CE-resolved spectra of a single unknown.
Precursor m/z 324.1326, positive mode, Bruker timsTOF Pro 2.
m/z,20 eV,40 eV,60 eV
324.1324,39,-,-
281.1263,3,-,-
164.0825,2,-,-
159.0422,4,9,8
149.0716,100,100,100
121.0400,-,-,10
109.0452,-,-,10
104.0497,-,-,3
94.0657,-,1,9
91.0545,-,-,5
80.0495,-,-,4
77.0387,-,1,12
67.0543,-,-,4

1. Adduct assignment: [M+H]+
2. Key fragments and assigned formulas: 149.0716 C8H9N2O+, 109.0452 C7H6F+, 77.0387 C6H5+
3. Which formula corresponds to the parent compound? C16H16F3N3O
4. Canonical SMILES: O=C(NCc1ccc(C(F)(F)F)cc1)c1[nH]nc2c1CCCC2
